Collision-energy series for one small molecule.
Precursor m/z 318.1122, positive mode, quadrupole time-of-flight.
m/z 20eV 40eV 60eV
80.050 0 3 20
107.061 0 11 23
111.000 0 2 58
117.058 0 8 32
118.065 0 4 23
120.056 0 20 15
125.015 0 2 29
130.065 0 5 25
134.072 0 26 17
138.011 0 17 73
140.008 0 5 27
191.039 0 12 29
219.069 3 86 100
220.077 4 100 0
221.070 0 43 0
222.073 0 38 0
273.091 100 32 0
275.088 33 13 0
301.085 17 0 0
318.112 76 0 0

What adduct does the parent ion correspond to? [M+H]+
Proposed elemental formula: C15H16ClN5O
Known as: 6-[4-(4-chlorophenyl)piperazin-1-yl]pyrazine-2-carboxamide
SMILES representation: Clc1ccc(N2CCN(c3cncc(C(N)=O)n3)CC2)cc1
